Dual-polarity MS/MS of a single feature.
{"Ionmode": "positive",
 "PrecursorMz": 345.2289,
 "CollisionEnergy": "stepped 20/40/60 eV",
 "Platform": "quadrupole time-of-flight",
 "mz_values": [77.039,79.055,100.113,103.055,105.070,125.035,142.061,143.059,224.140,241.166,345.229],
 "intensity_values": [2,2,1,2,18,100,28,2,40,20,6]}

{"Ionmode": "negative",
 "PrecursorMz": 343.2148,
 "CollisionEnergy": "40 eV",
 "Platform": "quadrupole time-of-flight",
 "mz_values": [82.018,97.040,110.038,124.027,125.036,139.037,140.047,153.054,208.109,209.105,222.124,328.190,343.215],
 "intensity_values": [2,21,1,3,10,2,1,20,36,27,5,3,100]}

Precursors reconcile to 344.2216 from 345.2289 as [M+H]+; 344.2221 from 343.2148 as [M-H]-.
Q: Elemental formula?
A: C19H28N4O2
Q: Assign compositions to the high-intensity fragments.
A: from the [M-H]- precursor, 209.105 C9H13N4O2-, 208.109 C10H14N3O2-, 153.054 C6H7N3O2-, 125.036 C5H5N2O2-, 97.040 C4H5N2O-
Q: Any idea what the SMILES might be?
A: CCC(CC)(CNC(=O)c1cc(O)n(C)n1)NC(C)c1ccccc1
